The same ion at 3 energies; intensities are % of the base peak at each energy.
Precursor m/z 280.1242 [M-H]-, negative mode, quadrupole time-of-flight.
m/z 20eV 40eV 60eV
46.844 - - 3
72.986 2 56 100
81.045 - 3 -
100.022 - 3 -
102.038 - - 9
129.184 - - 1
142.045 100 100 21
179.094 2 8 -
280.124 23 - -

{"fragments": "142.045 C5H8N3S-", "formula": "C12H19N5OS", "smiles": "CC(C)c1nnc(NC(=O)NCCN2CC=CC2)s1"}
